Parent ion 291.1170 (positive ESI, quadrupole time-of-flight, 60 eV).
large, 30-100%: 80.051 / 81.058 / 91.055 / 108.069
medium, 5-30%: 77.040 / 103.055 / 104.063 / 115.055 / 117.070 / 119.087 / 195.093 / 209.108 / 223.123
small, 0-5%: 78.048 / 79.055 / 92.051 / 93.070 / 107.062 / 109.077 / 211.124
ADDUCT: [M+H]+
CANDIDATE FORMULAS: C10H21F3N2S2 (-0.4 ppm), C15H18N2O2S (+2.8 ppm), C16H19O3P (+8.8 ppm); 38 CHNOPSFCl formulas within 10 ppm
FORMULA: C15H18N2O2S
SMILES: Cc1ccnc(NS(=O)(=O)c2ccc(C)c(C)c2C)c1
